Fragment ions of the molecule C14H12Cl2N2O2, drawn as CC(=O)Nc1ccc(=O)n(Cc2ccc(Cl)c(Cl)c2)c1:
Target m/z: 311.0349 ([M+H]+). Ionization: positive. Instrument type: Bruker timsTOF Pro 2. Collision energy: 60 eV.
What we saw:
89.0388=39
98.9998=15
122.9998=78
124.0074=33
132.9609=12
158.9767=100
CCS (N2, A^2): 170.9
